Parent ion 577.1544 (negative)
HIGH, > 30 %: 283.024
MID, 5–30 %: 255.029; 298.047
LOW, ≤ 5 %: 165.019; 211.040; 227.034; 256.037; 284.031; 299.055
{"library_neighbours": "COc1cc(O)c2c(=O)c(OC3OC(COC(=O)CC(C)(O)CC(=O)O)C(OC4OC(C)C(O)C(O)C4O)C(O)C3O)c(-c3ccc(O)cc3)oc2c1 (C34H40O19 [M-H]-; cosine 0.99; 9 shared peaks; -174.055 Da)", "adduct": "[M-H]-", "candidate_formulas": "C32H24ClFN6O2 (-2.9 ppm), C27H30O14 (-3.3 ppm), C32H31FO5S2 (+3.4 ppm), C23H38Cl2F6OS2 (-4.9 ppm); 401 CHNOPSFCl formulas within 5 ppm", "formula": "C27H30O14", "fragments": "298.047 C16H10O6-; 283.024 C15H7O6-; 255.029 C14H7O5-", "rdbe": "13", "class": "Flavonoids / Flavonoid glycosides", "smiles": "COc1cc(O)c2c(=O)c(OC3OC(CO)C(O)C3OC3OC(C)C(O)C(O)C3O)c(-c3ccc(O)cc3)oc2c1", "instrument": "Orbitrap ID-X", "collision_energy": "NCE 60%"}
